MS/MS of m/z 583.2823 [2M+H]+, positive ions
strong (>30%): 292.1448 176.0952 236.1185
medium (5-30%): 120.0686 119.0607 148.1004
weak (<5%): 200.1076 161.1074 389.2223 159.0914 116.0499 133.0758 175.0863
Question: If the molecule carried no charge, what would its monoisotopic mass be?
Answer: 291.1372
Question: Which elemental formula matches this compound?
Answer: C18H17N3O
Question: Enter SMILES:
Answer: CC1CN(Cc2cccc(C#N)c2)c2ccccc2NC1=O
Question: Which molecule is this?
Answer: 3-[(3-methyl-4-oxo-2,3,4,5-tetrahydro-1H-1,5-benzodiazepin-1-yl)methyl]benzonitrile
Question: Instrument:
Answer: Bruker timsTOF Pro 2
Question: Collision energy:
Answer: stepped 20/40/60 eV
Question: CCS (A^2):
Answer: 236.5
